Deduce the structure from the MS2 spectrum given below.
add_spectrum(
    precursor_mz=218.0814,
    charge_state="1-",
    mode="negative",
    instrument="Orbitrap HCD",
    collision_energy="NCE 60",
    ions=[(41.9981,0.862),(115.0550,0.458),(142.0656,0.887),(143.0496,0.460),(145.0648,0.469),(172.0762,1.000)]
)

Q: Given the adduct [M-H]-, what is the neutral mass? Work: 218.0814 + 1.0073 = 219.0887 Da.
Entry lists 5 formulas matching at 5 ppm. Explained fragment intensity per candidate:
C7H14ClN5O -0.1 ppm, 32%
C6H14N5O2P +0.8 ppm, 76%
C12H13NO3 -4.0 ppm, 100%
Formula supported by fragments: C12H13NO3, -4.0 ppm, RDBE 7.
Diagnostic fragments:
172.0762 C11H10NO-, loss of formic acid (or H2O + CO) (CH2O2)
145.0648 C10H9O-, loss of C2H3NO2
143.0496 C10H7O-, loss of glycine (C2H5NO2)
142.0656 C10H8N-, loss of C2H4O3
41.9981 CNO-, loss of C11H12O2; cyanate
Structure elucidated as O=C(O)CNC(=O)c1ccc2c(c1)CCC2; its formula is C12H13NO3.
